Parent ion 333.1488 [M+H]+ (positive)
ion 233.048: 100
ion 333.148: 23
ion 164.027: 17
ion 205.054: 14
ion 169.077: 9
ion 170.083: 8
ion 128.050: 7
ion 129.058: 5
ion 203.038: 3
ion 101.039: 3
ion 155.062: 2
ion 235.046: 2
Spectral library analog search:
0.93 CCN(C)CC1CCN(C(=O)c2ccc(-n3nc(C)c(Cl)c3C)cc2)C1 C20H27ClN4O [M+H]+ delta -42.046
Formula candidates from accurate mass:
C15H26ClN2O2P (-1.6 ppm), C17H21ClN4O (+3.4 ppm), C9H22F2N6O3S (-8.1 ppm), C10H17F5N6O (+9.4 ppm); 56 CHNOPSFCl formulas within 10 ppm
Elemental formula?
C17H21ClN4O
Key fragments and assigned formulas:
233.048 C12H10ClN2O+, 205.054 C11H10ClN2+, 169.077 C11H9N2+
Precursor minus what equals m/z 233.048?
C5H12N2
Candidate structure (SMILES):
c1(-n2nc(C)c(Cl)c2C)ccc(C(=O)N2CCC(CN)C2)cc1
Instrument:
Bruker timsTOF Pro 2
Energy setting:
20/40/60 eV combined
Collision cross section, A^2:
189.8
